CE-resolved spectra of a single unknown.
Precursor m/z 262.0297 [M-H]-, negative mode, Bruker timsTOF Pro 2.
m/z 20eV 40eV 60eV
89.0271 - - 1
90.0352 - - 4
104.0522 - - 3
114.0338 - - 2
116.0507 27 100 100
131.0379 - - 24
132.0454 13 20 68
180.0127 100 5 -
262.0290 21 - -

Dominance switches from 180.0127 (C8H6NO2S-) to 116.0507 (C8H6N-) across the collision energy range.
Neutral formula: C11H9N3O3S. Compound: 4-cyano-2-methyl-N-(1,2-oxazol-3-yl)benzene-1-sulfonamide. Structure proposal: c1cc(C#N)cc(C)c1S(=O)(=O)Nc1ccon1.
